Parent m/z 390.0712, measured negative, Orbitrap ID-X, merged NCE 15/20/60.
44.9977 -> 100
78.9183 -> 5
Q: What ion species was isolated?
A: [M+HCOO]-
Q: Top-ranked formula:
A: C18H20BrNO
Q: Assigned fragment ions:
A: 78.9183 Br-
Q: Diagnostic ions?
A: 78.9183 = bromide
Q: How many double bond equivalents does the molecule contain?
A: 9
Q: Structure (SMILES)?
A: Cc1ccc(C)c(C(C)NC(=O)Cc2ccc(Br)cc2)c1
